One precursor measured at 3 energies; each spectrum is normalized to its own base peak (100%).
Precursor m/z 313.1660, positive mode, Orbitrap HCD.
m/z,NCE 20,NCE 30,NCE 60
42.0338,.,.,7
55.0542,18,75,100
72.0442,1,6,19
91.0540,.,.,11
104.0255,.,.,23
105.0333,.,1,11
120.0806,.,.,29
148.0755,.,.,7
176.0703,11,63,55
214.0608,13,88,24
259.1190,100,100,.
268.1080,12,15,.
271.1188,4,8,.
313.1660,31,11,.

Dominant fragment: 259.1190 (C13H15N4O2+) at low energy, 55.0542 (C4H7+) at high energy.
1. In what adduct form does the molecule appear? [M+H]+
2. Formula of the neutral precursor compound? C17H20N4O2
3. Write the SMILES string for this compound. CN(C)C(=O)c1ccc(C(=O)Nc2cnn(CC3CC3)c2)cc1
